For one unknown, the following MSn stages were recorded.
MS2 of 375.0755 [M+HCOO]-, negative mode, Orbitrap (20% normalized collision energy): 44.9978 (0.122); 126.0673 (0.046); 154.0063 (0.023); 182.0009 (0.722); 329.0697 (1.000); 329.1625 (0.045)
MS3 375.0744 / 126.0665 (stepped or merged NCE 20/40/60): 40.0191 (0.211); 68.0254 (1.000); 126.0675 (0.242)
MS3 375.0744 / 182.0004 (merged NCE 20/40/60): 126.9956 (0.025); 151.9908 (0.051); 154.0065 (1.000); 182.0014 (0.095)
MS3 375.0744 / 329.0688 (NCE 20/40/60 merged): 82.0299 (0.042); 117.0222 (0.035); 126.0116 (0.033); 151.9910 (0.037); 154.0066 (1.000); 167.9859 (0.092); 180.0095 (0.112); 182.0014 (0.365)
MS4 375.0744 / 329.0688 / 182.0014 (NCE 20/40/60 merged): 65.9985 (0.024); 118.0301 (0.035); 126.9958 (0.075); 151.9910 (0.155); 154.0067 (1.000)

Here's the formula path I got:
C18H16ClN2O5-, minus C10H11NO3 gives C8H5ClNO2-
C18H16ClN2O5-, minus CH2O2 gives C17H14ClN2O3-, minus C9H9NO gives C8H5ClNO2-
Formula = C17H15ClN2O3
Smiles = CC(NC(=O)Cn1c(=O)oc2ccc(Cl)cc21)c1ccccc1
